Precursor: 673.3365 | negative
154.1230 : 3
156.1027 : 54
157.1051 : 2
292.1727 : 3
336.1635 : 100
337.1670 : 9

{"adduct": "[2M-H]-", "formula": "C18H27NO3S", "rdbe": "6", "smiles": "Cc1cc(CCCC(=O)N2CCCC(CCC(=O)O)C2)c(C)s1", "instrument": "Bruker timsTOF Pro 2", "collision_energy": "60 eV", "ccs": "257.9"}
